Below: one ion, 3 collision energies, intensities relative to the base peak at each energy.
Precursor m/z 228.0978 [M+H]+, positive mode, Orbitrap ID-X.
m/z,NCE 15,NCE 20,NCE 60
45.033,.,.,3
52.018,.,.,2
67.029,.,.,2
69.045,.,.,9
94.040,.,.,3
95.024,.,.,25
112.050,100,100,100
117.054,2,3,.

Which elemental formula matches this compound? C9H13N3O4
Class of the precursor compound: Pyrimidine nucleosides / Pyrimidine 2-deoxyribonucleosides
Structure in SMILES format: Nc1ccn(C2CC(O)C(CO)O2)c(=O)n1
